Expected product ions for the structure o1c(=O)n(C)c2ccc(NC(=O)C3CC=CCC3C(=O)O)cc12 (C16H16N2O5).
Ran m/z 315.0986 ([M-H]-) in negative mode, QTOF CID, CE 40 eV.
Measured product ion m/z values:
107.050[11] = C7H7O-
120.033[3] = C6H4N2O-
148.028[100] = C7H4N2O2-
151.041[5] = C8H7O3-
161.035[3] = C8H5N2O2-
163.052[17] = C8H7N2O2-
175.015[19] = C8H3N2O3-
255.078[5] = C14H11N2O3-
256.085[4] = C14H12N2O3-
271.110[3] = C15H15N2O3-
Collision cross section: 176.3
